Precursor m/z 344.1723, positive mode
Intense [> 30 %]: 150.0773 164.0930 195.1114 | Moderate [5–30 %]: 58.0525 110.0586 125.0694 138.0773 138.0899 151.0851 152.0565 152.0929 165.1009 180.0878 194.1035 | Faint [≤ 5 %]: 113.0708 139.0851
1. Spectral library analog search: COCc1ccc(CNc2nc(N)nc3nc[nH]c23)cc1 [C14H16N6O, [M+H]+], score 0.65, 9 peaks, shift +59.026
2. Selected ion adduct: [M+H]+
3. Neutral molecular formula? C17H21N5O3
4. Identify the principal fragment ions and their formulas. 195.1114 C8H13N5O+, 194.1035 C8H12N5O+, 165.1009 C7H11N5+, 164.0930 C7H10N5+, 151.0851 C6H9N5+, 150.0773 C6H8N5+, 138.0899 C6H10N4+, 138.0773 C5H8N5+
5. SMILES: CCC(=O)c1ccc(OCc2nc(N)nc(N3CCOCC3)n2)cc1
6. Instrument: Orbitrap ID-X
7. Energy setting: NCE 60
